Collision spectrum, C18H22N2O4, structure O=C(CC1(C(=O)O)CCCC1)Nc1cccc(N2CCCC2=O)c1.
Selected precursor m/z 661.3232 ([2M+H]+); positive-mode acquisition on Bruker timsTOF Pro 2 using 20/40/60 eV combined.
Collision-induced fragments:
mass:127.076, ab:2, assignment:C7H11O2+
mass:177.103, ab:100, assignment:C10H13N2O+
mass:203.082, ab:11, assignment:C11H11N2O2+
mass:243.148, ab:3, assignment:C15H19N2O+
mass:285.160, ab:36, assignment:C17H21N2O2+
mass:313.155, ab:26, assignment:C18H21N2O3+
mass:331.166, ab:61, assignment:C18H23N2O4+
CCS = 247.1
